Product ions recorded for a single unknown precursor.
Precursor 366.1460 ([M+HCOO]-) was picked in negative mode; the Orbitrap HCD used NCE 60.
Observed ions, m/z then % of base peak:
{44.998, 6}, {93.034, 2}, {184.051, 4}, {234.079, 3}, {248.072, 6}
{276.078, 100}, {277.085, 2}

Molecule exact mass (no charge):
321.1477
Composition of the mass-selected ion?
C20H20N3O4-
Formula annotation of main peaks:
276.078 C16H10N3O2-; 184.051 C10H6N3O-
Assignment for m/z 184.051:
C10H6N3O-
For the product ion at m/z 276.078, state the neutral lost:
C4H10O2
Predicted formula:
C19H19N3O2
What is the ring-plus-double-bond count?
12
Which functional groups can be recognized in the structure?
amide; benzene ring; pyrazole
Any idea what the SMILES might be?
CC(C)Oc1ccc(C(=O)Nc2cccc(-c3ccn[nH]3)c2)cc1
